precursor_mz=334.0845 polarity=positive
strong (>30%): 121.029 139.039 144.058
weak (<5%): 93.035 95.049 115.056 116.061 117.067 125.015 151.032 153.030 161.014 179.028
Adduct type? [M+H]+
MONOISOTOPIC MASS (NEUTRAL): 333.0768
From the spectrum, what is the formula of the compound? C17H16ClNO4
Compound: 5-({[2-(3-chlorophenyl)cyclopropyl]formamido}methyl)-2-methylfuran-3-carboxylic acid
Propose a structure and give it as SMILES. C1C(C(=O)NCc2cc(C(=O)O)c(C)o2)C1c1cccc(Cl)c1
MS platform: Bruker timsTOF Pro 2
Which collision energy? 40 eV
Collision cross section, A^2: 186.8
